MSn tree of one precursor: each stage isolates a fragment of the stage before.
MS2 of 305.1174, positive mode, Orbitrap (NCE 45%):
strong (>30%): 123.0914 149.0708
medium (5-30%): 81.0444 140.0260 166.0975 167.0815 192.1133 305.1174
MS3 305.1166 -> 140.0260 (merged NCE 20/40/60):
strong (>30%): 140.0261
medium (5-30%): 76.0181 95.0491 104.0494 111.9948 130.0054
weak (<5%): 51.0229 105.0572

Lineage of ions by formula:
C15H18ClN4O+ -(C8H11N3O)-> C7H7ClN+
adduct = [M+H]+
formula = C15H17ClN4O
smiles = CC(NC(=O)c1cnc2n1CCCC2)c1ccc(Cl)cn1
